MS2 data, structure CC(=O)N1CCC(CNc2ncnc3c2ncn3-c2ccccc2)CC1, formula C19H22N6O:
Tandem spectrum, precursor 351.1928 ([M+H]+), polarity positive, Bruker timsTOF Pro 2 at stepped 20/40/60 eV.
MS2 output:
Ion m/z: 98.097 140.108 195.067 212.094 224.094 292.156 309.183 351.194
Abund: 56 4 4 21 9 4 3 100
label: [C6H12N+] [C8H14NO+] [C11H7N4+] [C11H10N5+] [C12H10N5+] [C17H18N5+] [C17H21N6+] [C19H23N6O+]
CCS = 185.9
